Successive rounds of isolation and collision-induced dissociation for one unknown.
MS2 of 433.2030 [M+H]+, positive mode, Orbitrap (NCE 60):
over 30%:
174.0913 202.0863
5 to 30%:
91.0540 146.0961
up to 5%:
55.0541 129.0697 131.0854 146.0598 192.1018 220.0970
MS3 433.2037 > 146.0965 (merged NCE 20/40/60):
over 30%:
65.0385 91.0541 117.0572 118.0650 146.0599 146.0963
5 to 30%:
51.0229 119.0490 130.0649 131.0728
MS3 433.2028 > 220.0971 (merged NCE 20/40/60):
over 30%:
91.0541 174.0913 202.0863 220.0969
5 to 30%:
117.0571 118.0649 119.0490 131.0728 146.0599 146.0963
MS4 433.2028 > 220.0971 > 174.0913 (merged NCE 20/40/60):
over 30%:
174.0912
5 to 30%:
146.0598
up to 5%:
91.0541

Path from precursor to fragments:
C25H26FN4O2+ -(C15H14FN3O2)-> C10H12N+
FORMULA: C25H25FN4O2
SMILES: Cc1ccc(C(=O)N2CCCn3nc(-c4ccc(F)cc4)cc3C2)cc1N1CCCC1=O
